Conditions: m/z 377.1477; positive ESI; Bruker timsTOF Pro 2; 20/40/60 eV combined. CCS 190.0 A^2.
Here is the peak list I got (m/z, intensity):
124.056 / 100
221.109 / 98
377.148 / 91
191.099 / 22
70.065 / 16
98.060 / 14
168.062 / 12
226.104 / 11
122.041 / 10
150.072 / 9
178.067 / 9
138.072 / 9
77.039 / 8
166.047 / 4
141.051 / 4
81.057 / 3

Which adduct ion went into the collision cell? [M+H]+. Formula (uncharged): C20H19F3N2O2. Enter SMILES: O=C1C(N2CCOC(c3ccc(F)c(F)c3)C2)CCN1c1ccccc1F.
